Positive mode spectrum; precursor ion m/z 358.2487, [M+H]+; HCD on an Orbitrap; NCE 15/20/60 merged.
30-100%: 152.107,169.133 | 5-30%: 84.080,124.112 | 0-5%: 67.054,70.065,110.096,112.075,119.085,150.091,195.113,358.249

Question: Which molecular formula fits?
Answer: C21H31N3O2
Question: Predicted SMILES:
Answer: Cc1cc(C)cc(CC(C)NC(=O)N2CCCCC2C2CNC(=O)C2)c1
